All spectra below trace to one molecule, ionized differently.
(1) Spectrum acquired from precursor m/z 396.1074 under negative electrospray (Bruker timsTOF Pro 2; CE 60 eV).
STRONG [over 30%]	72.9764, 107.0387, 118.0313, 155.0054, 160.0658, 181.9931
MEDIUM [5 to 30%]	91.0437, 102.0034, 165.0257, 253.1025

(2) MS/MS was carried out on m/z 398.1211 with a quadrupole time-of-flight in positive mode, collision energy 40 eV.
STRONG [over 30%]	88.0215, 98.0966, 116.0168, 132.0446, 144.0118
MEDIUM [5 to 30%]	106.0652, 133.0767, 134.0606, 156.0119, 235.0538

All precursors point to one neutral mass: 397.1147 from 396.1074 as [M-H]-, 397.1138 from 398.1211 as [M+H]+.
1. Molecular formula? C17H23N3O4S2
2. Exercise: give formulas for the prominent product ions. from the [M-H]- precursor, 181.9931 C7H4NO3S-, 160.0658 C9H8N2O-, 155.0054 C6H5NO2S-, 118.0313 C7H4NO-, 72.9764 C2HOS-
3. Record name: N-[4-(azepane-1-sulfonyl)phenyl]-2-(4-oxo-1,3-thiazolidin-3-yl)acetamide
4. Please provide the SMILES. O=C(CN1CSCC1=O)Nc1ccc(S(=O)(=O)N2CCCCCC2)cc1
